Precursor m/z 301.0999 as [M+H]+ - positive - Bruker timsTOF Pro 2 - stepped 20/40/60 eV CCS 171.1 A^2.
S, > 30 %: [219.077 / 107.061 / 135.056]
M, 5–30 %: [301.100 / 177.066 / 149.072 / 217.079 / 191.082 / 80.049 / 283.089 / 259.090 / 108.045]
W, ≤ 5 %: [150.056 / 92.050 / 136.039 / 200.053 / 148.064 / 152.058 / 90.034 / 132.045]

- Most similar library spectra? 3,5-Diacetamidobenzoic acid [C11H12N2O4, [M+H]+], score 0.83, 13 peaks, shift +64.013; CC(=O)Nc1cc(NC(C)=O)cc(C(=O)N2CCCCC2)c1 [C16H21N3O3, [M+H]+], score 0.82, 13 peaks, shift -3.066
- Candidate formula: C13H14F2N2O4
- Identify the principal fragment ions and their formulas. 283.089 C13H13F2N2O3+, 259.090 C11H13F2N2O3+, 217.079 C9H11F2N2O2+
- Connectivity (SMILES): c1c(NC(C)=O)cc(NC(C)=O)cc1C(=O)OCC(F)F
